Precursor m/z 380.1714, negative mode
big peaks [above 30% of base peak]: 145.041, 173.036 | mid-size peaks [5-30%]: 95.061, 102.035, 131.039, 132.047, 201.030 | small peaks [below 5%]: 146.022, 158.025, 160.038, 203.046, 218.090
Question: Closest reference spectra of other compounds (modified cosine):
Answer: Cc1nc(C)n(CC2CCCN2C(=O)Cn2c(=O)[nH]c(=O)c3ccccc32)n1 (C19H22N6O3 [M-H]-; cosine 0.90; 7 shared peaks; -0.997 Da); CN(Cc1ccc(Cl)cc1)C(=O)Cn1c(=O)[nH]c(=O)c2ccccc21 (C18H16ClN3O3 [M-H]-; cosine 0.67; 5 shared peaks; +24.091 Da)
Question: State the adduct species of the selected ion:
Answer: [M-H]-
Question: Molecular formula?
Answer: C20H23N5O3
Question: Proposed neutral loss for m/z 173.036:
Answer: C11H17N3O
Question: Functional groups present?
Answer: amide, benzene ring, pyrrolidine, imidazole, pyrimidine
Question: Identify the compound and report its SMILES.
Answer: CCc1nccn1CC1CCCN1C(=O)Cn1c(=O)[nH]c(=O)c2ccccc21
Question: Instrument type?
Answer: Bruker timsTOF Pro 2
Question: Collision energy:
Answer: 60 eV
Question: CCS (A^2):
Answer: 191.3
